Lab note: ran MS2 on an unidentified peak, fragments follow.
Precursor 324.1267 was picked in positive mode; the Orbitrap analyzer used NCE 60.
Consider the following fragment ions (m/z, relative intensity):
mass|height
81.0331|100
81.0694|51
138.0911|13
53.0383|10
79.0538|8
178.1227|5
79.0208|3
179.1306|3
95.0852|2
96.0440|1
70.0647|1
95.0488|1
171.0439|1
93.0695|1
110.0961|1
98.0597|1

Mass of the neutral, [M+H]+ basis: 324.1267 - 1.0073 = 323.1194 Da
Formula: C16H21NO4S, +0.9 ppm, RDBE 7 (one of 23 candidates at 5 ppm).
Subformula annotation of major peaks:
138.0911 C8H12NO+, loss of C8H10O3S
81.0694 C6H9+, loss of C10H13NO4S
81.0331 C5H5O+, loss of C11H17NO3S
79.0538 C6H7+, loss of C10H15NO4S
53.0383 C4H5+, loss of C12H17NO4S
Fragment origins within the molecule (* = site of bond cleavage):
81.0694 *C1CC=CCC1
81.0331 *Cc1ccco1
79.0538 *C1CC=CCC1
The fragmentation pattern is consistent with O=C(C1CC=CCC1)N1CCC(S(=O)(=O)Cc2ccco2)C1, formula C16H21NO4S.
